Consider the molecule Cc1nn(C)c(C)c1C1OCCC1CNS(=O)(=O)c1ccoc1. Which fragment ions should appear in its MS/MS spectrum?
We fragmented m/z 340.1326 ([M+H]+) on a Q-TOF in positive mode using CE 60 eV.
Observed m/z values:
82.0661=0.02 C5H8N+ / 83.0138=0.17 / 83.0500=0.09 C5H7O+ / 94.0660=0.02 C6H8N+ / 109.0753=0.02 C6H9N2+ / 111.0922=0.17 C6H11N2+
123.0927=0.07 C7H11N2+ / 130.9804=1.00 C4H3O3S+ / 135.0926=0.08 C8H11N2+ / 137.1077=0.13 C8H13N2+ / 139.0876=0.03 C7H11N2O+ / 149.1083=0.04 C9H13N2+
151.1243=0.02 C9H15N2+ / 179.1179=0.05 C10H15N2O+
Ion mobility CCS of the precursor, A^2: 172.0
